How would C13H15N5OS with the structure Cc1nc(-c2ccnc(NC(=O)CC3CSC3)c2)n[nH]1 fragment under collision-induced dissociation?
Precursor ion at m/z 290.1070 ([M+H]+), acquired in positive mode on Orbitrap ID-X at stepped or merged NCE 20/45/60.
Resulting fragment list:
TALL at m/z 73.0105 121.0759 176.0931 290.1071.
MEDIUM at m/z 115.0211 148.0869 159.0665 177.0771.
